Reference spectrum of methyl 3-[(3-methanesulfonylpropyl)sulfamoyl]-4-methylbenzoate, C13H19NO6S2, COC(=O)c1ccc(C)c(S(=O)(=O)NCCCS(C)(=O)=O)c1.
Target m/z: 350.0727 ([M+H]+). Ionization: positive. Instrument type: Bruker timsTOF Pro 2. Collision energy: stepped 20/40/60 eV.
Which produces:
{(318.047, 999)(C12H16NO5S2+)  (152.076, 179)  (151.993, 122)(C7H4O2S+)  (134.991, 151)(C7H3OS+)  (126.000, 110)  (123.997, 160)(C6H4OS+)  (117.033, 372)(C8H5O+)  (106.041, 117)(C7H6O+)  (91.055, 268)(C7H7+)  (89.039, 176)(C7H5+)  (77.037, 178)(C6H5+)}
